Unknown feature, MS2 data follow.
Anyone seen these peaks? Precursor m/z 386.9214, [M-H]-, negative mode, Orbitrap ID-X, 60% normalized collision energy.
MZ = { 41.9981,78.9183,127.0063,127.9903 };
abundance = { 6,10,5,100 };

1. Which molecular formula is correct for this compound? C13H10BrClN2O3S
2. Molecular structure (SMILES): O=C(Cc1ccc(Br)cc1)NS(=O)(=O)c1ccc(Cl)cn1
